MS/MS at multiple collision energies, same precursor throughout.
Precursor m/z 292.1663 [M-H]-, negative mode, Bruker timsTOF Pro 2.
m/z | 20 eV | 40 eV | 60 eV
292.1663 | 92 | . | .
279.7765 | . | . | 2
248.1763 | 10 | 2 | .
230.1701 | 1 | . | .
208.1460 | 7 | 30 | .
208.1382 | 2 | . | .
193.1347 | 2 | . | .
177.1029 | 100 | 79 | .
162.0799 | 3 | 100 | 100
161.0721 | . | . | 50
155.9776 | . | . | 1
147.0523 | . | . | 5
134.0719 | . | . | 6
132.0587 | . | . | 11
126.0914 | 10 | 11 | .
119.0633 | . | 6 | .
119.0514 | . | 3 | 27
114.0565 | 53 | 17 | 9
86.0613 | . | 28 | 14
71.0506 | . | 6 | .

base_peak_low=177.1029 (C10H13N2O-); base_peak_high=162.0799 (C9H10N2O-)
{"fragments": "248.1763 C14H22N3O-; 208.1460 C11H18N3O-; 177.1029 C10H13N2O-; 162.0799 C9H10N2O-; 161.0721 C9H9N2O-; 126.0914 C7H12NO-; 119.0514 C8H7O-; 114.0565 C5H8NO2-", "formula": "C15H23N3O3", "smiles": "C(C)(Cc1c(C)nn(C)c1C)C(=O)N(CC(=O)O)C1CC1"}
